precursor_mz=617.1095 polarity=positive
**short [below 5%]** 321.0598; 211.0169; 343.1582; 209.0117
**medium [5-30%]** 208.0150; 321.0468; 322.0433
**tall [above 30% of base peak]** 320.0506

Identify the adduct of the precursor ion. [2M+Na]+
Q: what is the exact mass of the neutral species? 297.0606
Candidate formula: C12H15N3O2S2
What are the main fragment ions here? 208.0150 C6H7N3NaO2S+
Compound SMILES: CCc1ccc(S(=O)(=O)Nc2nc(C)cc(C)n2)s1
Instrument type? Bruker timsTOF Pro 2
Energy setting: 40 eV
Collision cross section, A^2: 239.4
